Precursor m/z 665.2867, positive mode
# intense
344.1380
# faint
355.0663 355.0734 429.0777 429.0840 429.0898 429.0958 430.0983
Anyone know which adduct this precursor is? [2M+Na]+. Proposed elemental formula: C16H20FN3O3. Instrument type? Bruker timsTOF Pro 2. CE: 20 eV. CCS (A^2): 237.4.
